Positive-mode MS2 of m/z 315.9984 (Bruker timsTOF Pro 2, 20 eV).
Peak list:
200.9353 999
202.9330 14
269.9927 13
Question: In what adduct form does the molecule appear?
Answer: [M+H]+
Question: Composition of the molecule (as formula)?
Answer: C12H11BrFNO3
Question: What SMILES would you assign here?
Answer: O=C(O)CN(C(=O)c1cc(F)ccc1Br)C1CC1
